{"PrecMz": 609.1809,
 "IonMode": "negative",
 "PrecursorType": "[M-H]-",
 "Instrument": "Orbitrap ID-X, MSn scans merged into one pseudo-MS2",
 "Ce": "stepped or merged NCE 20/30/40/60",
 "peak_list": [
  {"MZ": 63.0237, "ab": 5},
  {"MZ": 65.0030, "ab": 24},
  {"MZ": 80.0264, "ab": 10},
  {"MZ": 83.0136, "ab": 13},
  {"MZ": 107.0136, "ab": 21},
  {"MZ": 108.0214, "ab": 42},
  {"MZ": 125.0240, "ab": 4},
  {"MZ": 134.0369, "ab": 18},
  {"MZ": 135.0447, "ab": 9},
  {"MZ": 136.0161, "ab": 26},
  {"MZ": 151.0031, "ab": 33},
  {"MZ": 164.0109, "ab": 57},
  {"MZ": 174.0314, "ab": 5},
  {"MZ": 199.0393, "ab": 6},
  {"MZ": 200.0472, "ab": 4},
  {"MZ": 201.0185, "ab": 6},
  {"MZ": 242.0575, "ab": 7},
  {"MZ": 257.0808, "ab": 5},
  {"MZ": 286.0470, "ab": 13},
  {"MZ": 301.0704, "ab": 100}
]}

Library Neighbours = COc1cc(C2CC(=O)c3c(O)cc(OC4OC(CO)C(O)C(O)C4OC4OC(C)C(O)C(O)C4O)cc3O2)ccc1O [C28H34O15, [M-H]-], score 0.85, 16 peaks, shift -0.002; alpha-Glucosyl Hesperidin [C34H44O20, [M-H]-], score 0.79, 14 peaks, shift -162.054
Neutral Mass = 610.1898
Formula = C28H34O15
Name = hesperidin
Smiles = COc1ccc(C2CC(=O)c3c(O)cc(OC4OC(COC5OC(C)C(O)C(O)C5O)C(O)C(O)C4O)cc3O2)cc1O
Main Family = Rutaceae
